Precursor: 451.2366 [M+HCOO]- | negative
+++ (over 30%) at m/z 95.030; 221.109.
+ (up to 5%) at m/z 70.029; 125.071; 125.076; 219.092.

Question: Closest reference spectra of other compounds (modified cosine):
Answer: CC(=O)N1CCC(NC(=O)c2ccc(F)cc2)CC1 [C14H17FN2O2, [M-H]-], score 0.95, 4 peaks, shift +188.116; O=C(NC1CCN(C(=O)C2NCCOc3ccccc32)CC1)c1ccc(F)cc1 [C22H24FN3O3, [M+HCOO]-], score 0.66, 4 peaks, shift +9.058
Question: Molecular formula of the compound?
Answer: C21H31FN4O3
Question: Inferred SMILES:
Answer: CC(C)(CNC(=O)N1CCC(NC(=O)c2ccc(F)cc2)CC1)N1CCOCC1
Question: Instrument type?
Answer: Bruker timsTOF Pro 2
Question: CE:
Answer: 60 eV
Question: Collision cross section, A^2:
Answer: 210.7
